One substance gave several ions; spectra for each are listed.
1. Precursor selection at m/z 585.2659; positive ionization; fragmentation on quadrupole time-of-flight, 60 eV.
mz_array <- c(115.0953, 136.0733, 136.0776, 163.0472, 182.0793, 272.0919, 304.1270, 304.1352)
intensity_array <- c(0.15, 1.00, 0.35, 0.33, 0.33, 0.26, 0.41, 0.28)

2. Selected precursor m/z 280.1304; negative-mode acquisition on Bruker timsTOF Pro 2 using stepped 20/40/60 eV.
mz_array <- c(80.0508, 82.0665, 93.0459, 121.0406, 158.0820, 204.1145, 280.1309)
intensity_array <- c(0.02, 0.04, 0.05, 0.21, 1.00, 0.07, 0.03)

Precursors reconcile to 281.1383 from 585.2659 as [2M+Na]+; 281.1377 from 280.1304 as [M-H]-.
1. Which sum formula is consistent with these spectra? C13H19N3O4
2. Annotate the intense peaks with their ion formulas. from the [M-H]- precursor, 204.1145 C11H14N3O-; 158.0820 C7H12NO3-; 121.0406 C6H5N2O-; 93.0459 C5H5N2-; 82.0665 C5H8N-
3. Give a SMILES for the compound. O=C(Cc1ccnn1C)N1CCCC1(COC)C(=O)O
